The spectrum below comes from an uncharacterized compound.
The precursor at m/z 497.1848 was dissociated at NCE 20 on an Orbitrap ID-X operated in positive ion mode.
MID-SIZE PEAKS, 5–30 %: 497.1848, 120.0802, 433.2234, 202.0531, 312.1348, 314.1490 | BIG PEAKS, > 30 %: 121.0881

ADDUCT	[M+H]+
FORMULA	C25H28N4O5S
SMILES	CCCc1nn2c(c1-c1ccc(OC)c(S(=O)(=O)Nc3ccc(CC)cc3)c1)NC(=O)CCC2=O
